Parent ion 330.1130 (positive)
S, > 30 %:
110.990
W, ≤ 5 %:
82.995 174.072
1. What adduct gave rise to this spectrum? [M+H]+
2. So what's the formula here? C14H15N7OS
3. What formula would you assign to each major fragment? 110.990 C5H3OS+
4. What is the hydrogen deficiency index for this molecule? 11
5. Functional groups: amide; piperazine; thiophene; pyrimidine
6. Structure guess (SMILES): Cn1nnc2c(N3CCN(C(=O)c4cccs4)CC3)ncnc21
7. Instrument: Orbitrap ID-X
8. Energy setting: NCE 60
